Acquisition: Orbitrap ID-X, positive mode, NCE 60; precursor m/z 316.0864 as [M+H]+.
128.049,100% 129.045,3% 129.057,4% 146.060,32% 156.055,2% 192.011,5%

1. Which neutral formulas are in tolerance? C14H13N5O2S (+0.4 ppm), C14H10F5N3 (-1.2 ppm), C22H9N3 (-1.7 ppm); 28 CHNOPSFCl formulas within 5 ppm
2. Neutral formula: C14H13N5O2S
3. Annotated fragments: 192.011 C9H6NO2S+; 129.057 C9H7N+; 128.049 C9H6N+
4. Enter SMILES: O=S(=O)(c1cccc2cccnc12)N1CC(n2nccn2)C1
